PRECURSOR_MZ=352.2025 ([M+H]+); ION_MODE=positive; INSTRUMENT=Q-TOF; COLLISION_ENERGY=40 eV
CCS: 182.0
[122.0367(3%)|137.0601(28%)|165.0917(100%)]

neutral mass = 351.1947
formula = C21H25N3O2
name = 2-{1-[(3-ethoxy-4-methoxyphenyl)methyl]pyrrolidin-2-yl}-1H-1,3-benzodiazole
smiles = CCOc1cc(CN2CCCC2c2nc3ccccc3[nH]2)ccc1OC
